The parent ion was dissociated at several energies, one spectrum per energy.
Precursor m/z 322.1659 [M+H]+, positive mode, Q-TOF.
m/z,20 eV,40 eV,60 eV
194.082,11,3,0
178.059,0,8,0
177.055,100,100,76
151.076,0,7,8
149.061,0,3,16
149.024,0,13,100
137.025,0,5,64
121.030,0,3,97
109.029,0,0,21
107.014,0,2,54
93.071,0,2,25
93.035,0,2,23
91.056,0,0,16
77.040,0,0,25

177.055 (C10H9O3+) dominates at low energy and 149.024 (C8H5O3+) at high energy.
1. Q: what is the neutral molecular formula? C17H23NO5
2. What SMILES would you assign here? CC(C)C(C)(CC(=O)O)NC(=O)c1ccc2c(c1)OCCCO2
